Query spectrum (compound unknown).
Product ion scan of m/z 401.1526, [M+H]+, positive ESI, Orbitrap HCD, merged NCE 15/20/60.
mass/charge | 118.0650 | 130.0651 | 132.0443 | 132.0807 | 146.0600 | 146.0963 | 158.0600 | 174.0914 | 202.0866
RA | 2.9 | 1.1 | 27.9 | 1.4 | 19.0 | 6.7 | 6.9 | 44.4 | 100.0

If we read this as [M+H]+, the neutral should be 401.1526 - 1.0073 = 400.1453 Da.
Formula: C21H24N2O4S, -0.9 ppm, RDBE 11 (one of 78 candidates at 5 ppm).
Sub-formulas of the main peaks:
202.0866 C12H12NO2+, loss of C9H13NO2S
174.0914 C11H12NO+, loss of C10H13NO3S
158.0600 C10H8NO+, loss of C11H17NO3S
146.0963 C10H12N+, loss of C11H13NO4S
146.0600 C9H8NO+, loss of C12H17NO3S
132.0443 C8H6NO+, loss of C13H19NO3S
Annotation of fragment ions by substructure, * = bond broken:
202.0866 *C(=O)CCC1Cc2ccccc2NC1=O
174.0914 *CCC1Cc2ccccc2NC1=O
158.0600 *CC1Cc2ccccc2NC1=O
146.0600 *C1Cc2ccccc2NC1=O
Correct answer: CC(C)c1cccc(S(=O)(=O)NC(=O)CCC2Cc3ccccc3NC2=O)c1 with formula C21H24N2O4S
